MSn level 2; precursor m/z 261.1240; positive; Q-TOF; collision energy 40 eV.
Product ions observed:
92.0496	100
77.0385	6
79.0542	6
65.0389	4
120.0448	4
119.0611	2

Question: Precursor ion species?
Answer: [M+H]+
Question: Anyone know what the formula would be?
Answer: C14H16N2O3
Question: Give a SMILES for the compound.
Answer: Cc1ccnc(C(=O)NC2CC2C2CC2C(=O)O)c1
